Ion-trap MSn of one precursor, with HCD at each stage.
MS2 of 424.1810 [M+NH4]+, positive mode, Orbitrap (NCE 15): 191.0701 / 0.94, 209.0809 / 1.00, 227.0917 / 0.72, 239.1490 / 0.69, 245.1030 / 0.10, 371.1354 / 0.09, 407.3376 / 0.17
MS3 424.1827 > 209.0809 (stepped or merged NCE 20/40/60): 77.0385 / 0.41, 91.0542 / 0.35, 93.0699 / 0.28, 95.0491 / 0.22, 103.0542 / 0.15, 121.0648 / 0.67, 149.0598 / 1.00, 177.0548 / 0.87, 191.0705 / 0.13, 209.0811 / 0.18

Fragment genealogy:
C17H30NO11+ -(C6H17NO7)-> C11H13O4+
Formula	C17H26O11
Class	Prenol lipids / Terpene glycosides
Np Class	Terpenoids > Monoterpenoids
Smiles	COC(=O)C1=COC(OC2OC(CO)C(O)C(O)C2O)C2C1C(O)CC2(C)O
Name	Shanzhiside methyl ester
Reported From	Barleria lupulina, Lamium amplexicaule, Phlomoides rotata, among others
